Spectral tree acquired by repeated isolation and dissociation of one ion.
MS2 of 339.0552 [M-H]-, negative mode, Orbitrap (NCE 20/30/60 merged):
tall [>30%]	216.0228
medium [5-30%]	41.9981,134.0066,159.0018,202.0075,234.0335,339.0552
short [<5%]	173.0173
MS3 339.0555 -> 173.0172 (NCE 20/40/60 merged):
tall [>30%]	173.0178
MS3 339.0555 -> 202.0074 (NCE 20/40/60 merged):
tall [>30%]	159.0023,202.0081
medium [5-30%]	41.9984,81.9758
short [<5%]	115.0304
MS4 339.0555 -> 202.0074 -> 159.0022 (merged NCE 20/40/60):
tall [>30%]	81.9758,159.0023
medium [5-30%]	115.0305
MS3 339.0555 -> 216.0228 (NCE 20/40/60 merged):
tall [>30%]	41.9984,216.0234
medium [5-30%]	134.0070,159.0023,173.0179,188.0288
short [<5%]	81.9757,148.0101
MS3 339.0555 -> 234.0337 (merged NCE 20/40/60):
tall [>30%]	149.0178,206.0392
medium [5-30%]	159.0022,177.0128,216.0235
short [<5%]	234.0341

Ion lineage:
C16H11N4O3S- -(C7H7NO2)-> C9H4N3OS- -(CHNO)-> C8H3N2S-
C16H11N4O3S- -(C6H5NO2)-> C10H6N3OS-
Q: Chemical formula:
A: C16H12N4O3S
Q: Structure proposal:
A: O=C(Cn1cnc2c(sc3ncccc32)c1=O)NCc1ccco1
